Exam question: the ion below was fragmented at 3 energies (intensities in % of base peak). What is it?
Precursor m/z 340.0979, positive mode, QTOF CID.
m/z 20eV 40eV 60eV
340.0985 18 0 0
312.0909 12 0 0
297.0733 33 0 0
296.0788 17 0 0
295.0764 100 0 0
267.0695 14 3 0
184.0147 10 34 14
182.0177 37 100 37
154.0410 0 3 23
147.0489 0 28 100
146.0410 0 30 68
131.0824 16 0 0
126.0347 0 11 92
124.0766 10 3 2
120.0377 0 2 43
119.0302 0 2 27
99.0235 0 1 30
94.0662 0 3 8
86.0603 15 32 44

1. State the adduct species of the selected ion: [M+H]+
2. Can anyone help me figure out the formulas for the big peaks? 295.0764 C13H13ClFN4O+, 131.0824 C5H11N2O2+, 86.0603 C4H8NO+
3. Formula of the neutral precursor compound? C14H15ClFN5O2
4. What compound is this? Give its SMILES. NC(=O)C1COCCN1Cc1cn(-c2ccc(F)c(Cl)c2)nn1
5. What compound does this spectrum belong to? 4-{[1-(3-chloro-4-fluorophenyl)-1H-1,2,3-triazol-4-yl]methyl}morpholine-3-carboxamide
